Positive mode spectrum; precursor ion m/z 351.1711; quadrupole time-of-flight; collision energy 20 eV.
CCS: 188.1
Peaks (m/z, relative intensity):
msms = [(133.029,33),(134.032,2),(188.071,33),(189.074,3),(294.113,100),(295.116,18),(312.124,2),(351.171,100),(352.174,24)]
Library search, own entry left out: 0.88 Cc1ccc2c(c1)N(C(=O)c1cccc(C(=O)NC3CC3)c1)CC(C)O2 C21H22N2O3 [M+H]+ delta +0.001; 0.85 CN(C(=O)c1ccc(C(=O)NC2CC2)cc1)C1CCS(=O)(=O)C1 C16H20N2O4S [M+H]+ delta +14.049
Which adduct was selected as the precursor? [M+H]+
Neutral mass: 350.1630
What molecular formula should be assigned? C21H22N2O3
Label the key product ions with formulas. 294.113 C18H16NO3+; 188.071 C11H10NO2+; 133.029 C8H5O2+
Enter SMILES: COc1cccc2c1CN(C(=O)c1cccc(C(=O)NC3CC3)c1)CC2
